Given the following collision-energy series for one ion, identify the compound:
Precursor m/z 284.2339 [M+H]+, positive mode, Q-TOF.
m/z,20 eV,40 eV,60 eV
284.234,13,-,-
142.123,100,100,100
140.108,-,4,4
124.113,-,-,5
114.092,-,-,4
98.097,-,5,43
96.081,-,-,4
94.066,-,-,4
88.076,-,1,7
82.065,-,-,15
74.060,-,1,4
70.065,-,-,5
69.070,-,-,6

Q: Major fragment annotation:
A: 142.123 C8H16NO+; 98.097 C6H12N+; 82.065 C5H8N+
Q: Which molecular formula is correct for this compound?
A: C15H29N3O2
Q: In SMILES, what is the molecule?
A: CN(CC(=O)NCC1CC1)CC1CCN(CCO)CC1
